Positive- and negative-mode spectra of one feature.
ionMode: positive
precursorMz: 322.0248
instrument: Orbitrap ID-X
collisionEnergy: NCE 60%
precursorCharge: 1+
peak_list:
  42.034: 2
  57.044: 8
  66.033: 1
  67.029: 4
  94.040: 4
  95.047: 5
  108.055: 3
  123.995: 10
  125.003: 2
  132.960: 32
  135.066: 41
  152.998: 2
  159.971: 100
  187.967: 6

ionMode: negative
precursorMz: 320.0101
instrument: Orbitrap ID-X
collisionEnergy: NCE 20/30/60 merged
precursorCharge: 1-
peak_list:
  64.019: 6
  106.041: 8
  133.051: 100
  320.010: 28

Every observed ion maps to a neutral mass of 321.0175 from 322.0248 as [M+H]+, 321.0174 from 320.0101 as [M-H]-.
1. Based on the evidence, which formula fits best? C13H9Cl2N5O
2. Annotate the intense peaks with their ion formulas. from the [M+H]+ precursor, 187.967 C7H4Cl2NO+; 159.971 C6H4Cl2N+; 135.066 C6H7N4+; 123.995 C6H3ClN+
3. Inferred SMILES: n1nc(C)n2nc(C(=O)Nc3cccc(Cl)c3Cl)ccc12
